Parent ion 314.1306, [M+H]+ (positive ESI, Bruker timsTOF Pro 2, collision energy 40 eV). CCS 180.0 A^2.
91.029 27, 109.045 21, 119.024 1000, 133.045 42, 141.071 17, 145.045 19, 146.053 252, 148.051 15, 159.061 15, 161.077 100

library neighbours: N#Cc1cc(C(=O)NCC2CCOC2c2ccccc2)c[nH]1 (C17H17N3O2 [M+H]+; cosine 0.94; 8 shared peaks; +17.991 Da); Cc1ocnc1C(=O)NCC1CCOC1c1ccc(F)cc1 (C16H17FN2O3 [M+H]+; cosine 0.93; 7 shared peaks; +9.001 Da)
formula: C17H16FN3O2
fragments: 161.077 C11H10F+; 146.053 C10H7F+; 133.045 C9H6F+; 119.024 C6H3N2O+
groups: amide, nitrile, benzene ring, aryl fluoride
smiles: N#Cc1cc(C(=O)NCC2CCOC2c2ccc(F)cc2)c[nH]1
name: 5-cyano-N-{[(2R,3S)-2-(4-fluorophenyl)oxolan-3-yl]methyl}-1H-pyrrole-3-carboxamide
